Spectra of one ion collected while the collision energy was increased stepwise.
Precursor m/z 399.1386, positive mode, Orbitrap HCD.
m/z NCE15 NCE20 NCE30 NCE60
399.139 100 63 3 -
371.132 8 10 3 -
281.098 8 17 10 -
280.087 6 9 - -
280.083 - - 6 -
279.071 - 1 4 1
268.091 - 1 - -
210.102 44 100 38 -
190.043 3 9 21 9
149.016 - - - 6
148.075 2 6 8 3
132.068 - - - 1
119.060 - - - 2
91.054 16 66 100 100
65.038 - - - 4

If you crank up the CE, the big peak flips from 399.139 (C22H19N6S+) to 91.054 (C7H7+).
- Precursor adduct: [M+H]+
- Assign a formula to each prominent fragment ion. 281.098 C16H15N3S+; 190.043 C9H8N3S+; 91.054 C7H7+
- Empirical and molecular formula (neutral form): C22H18N6S
- Structural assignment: c1ccc(CSc2nnc(Cn3nnc4ccccc43)n2-c2ccccc2)cc1
- Which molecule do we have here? 1-{[5-(benzylsulfanyl)-4-phenyl-4H-1,2,4-triazol-3-yl]methyl}-1H-benzotriazole
